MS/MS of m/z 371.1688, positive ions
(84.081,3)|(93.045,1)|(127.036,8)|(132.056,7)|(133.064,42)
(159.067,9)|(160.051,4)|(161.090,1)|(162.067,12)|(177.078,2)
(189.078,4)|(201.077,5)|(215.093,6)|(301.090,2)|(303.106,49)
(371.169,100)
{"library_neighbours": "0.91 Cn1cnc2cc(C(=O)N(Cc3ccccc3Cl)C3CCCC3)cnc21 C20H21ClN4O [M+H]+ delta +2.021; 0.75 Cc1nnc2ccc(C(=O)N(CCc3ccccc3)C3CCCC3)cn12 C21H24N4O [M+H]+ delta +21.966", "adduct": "[M+H]+", "formula": "C20H20F2N4O", "fragments": "303.106 C15H13F2N4O+; 162.067 C8H8N3O+; 159.067 C8H7N4+", "groups": "amide; benzene ring; pyridine; imidazole; aryl fluoride", "name": "N-cyclopentyl-N-[(2,5-difluorophenyl)methyl]-3-methyl-3H-imidazo[4,5-b]pyridine-6-carboxamide", "smiles": "n1cc(C(=O)N(Cc2cc(F)ccc2F)C2CCCC2)cc2ncn(C)c12", "instrument": "Bruker timsTOF Pro 2", "collision_energy": "stepped 20/40/60 eV", "ccs": "192.2"}
